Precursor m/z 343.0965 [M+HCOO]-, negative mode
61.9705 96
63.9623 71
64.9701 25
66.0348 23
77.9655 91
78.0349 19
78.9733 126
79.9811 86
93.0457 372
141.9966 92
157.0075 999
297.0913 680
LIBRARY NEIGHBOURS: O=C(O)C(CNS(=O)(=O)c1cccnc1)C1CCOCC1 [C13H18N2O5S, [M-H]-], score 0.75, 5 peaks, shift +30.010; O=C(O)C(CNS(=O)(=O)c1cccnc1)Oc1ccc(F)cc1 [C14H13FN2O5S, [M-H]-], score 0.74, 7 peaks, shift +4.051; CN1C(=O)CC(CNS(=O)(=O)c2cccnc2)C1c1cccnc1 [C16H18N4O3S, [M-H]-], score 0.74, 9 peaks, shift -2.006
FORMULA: C13H18N2O4S
PRECURSOR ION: C14H19N2O6S-
FRAGMENTS: 297.0913 C13H17N2O4S-, 157.0075 C5H5N2O2S-, 78.9733 HNO2S-
GROUPS: carboxylic acid; sulfonamide; pyridine
SMILES: O=C(O)C1CCC(CNS(=O)(=O)c2cccnc2)CC1
INSTRUMENT: Orbitrap ID-X, MSn scans merged into one pseudo-MS2
COLLISION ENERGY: stepped or merged NCE 15/20/40/60
